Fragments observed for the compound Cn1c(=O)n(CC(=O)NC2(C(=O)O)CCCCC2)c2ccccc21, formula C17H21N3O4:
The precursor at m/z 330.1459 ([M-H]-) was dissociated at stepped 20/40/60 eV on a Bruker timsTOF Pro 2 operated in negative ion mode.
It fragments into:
131.0618 [3] C8H7N2-
132.0330 [9] C7H4N2O-
142.0875 [75] C7H12NO2-
147.0564 [18] C8H7N2O-
161.0719 [9] C9H9N2O-
286.1552 [13] C16H20N3O2-
330.1463 [100] C17H20N3O4-
